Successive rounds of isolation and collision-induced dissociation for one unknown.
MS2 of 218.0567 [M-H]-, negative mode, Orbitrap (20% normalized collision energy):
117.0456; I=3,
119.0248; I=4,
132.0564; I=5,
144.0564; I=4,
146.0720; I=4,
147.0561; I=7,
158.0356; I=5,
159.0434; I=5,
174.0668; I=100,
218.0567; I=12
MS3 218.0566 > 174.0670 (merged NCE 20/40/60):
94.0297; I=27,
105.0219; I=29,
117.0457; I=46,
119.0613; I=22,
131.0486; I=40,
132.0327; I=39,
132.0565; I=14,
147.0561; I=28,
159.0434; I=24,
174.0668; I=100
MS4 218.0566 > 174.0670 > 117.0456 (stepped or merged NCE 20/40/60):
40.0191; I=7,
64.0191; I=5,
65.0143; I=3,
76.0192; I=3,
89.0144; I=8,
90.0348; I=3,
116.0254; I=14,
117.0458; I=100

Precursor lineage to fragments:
C10H8N3O3- -(CO2)-> C9H8N3O- -(C2H3NO)-> C7H5N2-
{"formula": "C10H9N3O3", "smiles": "Cn1cc(-n2cc(C(=O)O)ccc2=O)cn1"}
